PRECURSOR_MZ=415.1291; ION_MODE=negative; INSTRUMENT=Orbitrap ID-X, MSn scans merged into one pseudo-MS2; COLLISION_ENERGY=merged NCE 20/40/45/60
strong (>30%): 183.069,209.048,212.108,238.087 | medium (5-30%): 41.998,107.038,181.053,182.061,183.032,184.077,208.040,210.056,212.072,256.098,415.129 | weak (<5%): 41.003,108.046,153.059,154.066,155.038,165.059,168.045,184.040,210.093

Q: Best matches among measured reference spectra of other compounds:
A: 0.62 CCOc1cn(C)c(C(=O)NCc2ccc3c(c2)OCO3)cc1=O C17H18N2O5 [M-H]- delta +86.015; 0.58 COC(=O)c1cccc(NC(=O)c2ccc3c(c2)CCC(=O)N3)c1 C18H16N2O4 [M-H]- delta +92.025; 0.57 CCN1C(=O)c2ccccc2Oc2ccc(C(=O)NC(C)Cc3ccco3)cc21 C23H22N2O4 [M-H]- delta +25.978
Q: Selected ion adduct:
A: [M-H]-
Q: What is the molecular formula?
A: C24H20N2O5
Q: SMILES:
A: CCN1C(=O)c2ccccc2Oc2ccc(C(=O)NCc3ccc4c(c3)OCO4)cc21
Q: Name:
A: N-(1,3-BENZODIOXOL-5-YLMETHYL)-10-ETHYL-11-OXO-10,11-DIHYDRODIBENZO[B,F][1,4]OXAZEPINE-8-CARBOXAMIDE
